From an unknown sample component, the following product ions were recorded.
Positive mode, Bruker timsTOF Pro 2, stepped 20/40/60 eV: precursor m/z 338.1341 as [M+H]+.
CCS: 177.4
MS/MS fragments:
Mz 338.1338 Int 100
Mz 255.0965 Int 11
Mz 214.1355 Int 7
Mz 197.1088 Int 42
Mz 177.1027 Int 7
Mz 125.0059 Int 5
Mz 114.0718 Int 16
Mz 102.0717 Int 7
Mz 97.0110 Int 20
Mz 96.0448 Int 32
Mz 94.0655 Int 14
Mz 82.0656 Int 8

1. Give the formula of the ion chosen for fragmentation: C16H21FN3O2S+
2. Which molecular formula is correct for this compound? C16H20FN3O2S
3. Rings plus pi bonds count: 8
4. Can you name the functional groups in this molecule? amide, tertiary amine, pyrrolidine, thiophene
5. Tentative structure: Cc1cc(CN2CC(F)CC2CNC(=O)Cc2cccs2)on1
